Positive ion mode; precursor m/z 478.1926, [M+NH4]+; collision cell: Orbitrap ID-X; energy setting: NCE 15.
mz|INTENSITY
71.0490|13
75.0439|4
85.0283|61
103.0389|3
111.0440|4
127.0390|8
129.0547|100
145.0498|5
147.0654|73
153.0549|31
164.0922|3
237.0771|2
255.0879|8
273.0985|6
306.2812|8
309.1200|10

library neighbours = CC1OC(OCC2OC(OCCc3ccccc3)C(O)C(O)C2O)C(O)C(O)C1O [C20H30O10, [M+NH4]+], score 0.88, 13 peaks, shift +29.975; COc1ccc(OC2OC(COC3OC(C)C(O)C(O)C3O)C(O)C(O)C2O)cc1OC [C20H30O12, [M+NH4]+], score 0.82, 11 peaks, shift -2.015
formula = C20H28O12
fragments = 309.1200 C12H21O9+; 255.0879 C12H15O6+; 153.0549 C8H9O3+; 147.0654 C6H11O4+; 129.0547 C6H9O3+; 127.0390 C6H7O3+; 85.0283 C4H5O2+; 71.0490 C4H7O+
class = Organic oxygen compounds > Organooxygen compounds > Carbohydrates and carbohydrate conjugates
smiles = c1(C(=O)OC)ccccc1OC1OC(CO)C(O)C(O)C1OC1OC(C)C(O)C(O)C1O
